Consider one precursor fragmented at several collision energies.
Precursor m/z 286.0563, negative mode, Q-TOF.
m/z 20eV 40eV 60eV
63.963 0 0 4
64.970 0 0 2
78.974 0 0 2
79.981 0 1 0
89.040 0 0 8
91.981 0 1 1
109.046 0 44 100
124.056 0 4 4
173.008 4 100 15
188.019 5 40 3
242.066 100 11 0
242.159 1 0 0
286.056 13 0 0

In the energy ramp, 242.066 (C11H13FNO2S-) starts as the base peak and 109.046 (C7H6F-) ends as it.
Which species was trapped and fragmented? [M-H]-. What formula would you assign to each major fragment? 242.066 C11H13FNO2S-, 188.019 C7H7FNO2S-, 173.008 C7H6FO2S-, 109.046 C7H6F-. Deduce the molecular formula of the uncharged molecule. C12H14FNO4S. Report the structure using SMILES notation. Cc1cc(F)ccc1S(=O)(=O)N1CCC(C(=O)O)C1. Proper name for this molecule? 1-(4-fluoro-2-methylbenzenesulfonyl)pyrrolidine-3-carboxylic acid.
